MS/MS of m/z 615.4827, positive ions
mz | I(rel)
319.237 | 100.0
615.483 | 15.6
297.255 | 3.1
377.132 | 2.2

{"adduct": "[2M+Na]+", "formula": "C17H32N2O2", "fragments": "319.237 C17H32N2NaO2+", "instrument": "Bruker timsTOF Pro 2", "collision_energy": "20 eV", "ccs": "263.5"}
